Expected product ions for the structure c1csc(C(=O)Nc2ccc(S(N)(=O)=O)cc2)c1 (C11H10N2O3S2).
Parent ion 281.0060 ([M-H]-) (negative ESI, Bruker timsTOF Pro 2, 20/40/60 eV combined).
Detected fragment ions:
[197.0033,100](C7H5N2O3S-) [281.0070,79](C11H9N2O3S2-) [82.9955,17](C4H3S-) [133.0407,9] [105.0453,5] [153.9967,3](C6H4NO2S-)
Collision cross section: 161.3
